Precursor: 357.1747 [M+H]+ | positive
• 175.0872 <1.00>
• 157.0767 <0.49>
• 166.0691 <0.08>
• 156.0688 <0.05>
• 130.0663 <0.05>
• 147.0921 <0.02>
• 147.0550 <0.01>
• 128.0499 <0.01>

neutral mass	356.1671
formula	C19H24N4OS
smiles	O=C(NCCc1nc2c(s1)CCCC2)c1cccnc1N1CCCC1
name	2-(pyrrolidin-1-yl)-N-[2-(4,5,6,7-tetrahydro-1,3-benzothiazol-2-yl)ethyl]pyridine-3-carboxamide
instrument	Bruker timsTOF Pro 2
collision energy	40 eV
ccs	189.4
